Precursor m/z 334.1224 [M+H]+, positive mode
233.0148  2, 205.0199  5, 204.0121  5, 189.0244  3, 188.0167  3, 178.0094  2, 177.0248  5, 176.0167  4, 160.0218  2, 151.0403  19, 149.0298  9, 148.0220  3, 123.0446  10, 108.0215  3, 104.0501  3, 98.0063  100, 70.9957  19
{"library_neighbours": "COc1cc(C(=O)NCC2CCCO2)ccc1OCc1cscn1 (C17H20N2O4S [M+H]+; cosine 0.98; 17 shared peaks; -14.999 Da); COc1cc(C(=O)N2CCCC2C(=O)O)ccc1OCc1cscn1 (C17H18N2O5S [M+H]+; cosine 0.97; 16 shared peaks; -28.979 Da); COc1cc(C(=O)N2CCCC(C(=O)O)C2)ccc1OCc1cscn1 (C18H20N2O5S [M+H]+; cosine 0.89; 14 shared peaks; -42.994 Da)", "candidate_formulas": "C16H19N3O3S (+1.2 ppm), C12H25ClFNO4S (-7.7 ppm), C13H23N3O3S2 (-8.9 ppm); 66 CHNOPSFCl formulas within 10 ppm", "formula": "C16H19N3O3S", "fragments": "205.0199 C10H7NO2S+, 204.0121 C10H6NO2S+, 177.0248 C9H7NOS+, 176.0167 C9H6NOS+, 151.0403 C8H7O3+, 123.0446 C7H7O2+, 104.0501 C7H6N+, 98.0063 C4H4NS+", "smiles": "COc1cc(C(=O)N2CCC(N)C2)ccc1OCc1cscn1", "instrument": "Bruker timsTOF Pro 2", "collision_energy": "60 eV", "ccs": "183.6"}
